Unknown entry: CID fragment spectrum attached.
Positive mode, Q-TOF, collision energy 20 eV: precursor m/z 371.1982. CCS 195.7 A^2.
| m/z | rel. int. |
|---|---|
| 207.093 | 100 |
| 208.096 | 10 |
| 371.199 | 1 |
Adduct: [M+H]+. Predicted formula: C22H22N6. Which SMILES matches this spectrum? c1ccc(-c2nc3ccccn3c2CN2CCN(c3ncccn3)CC2)cc1.
